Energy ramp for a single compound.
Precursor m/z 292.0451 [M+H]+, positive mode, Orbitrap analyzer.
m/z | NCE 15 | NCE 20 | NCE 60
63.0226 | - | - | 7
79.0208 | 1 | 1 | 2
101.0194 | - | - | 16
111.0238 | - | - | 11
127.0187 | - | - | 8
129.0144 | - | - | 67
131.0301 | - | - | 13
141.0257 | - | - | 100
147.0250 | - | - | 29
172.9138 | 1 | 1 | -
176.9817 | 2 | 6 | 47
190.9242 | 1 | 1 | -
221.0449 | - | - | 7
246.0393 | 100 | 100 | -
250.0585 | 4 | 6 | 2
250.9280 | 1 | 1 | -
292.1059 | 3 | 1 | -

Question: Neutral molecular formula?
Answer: C11H11F2NO4S
Question: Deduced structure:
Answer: O=C(O)C1CCCN1S(=O)(=O)c1c(F)cccc1F
